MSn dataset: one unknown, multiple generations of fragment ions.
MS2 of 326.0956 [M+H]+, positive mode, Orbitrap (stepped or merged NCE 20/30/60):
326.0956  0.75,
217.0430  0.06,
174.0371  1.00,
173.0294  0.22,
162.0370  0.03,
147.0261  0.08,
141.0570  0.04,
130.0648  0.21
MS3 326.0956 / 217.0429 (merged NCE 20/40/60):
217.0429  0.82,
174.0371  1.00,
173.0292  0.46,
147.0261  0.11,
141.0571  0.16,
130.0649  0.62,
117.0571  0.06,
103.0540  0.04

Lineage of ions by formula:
C17H16N3O2S+, minus C6H7NO gives C11H9N2OS+
Candidate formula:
C17H15N3O2S
Candidate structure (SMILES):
O=C(NCc1cccnc1-c1cccs1)c1cc(C2CC2)on1
